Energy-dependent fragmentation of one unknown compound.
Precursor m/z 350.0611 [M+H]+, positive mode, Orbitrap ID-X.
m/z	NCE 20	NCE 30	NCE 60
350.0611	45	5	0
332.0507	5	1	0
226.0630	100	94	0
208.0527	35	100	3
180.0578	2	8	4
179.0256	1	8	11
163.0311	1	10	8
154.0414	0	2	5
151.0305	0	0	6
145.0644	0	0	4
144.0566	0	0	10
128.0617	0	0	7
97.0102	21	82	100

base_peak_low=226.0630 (C11H13ClNO2+); base_peak_high=97.0102 (C5H5S+)
fragments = 226.0630 C11H13ClNO2+; 208.0527 C11H11ClNO+; 179.0256 C10H8ClO+; 97.0102 C5H5S+
formula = C17H16ClNO3S
smiles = O=C(O)C1CN(C(=O)Cc2ccsc2)CC1c1ccc(Cl)cc1
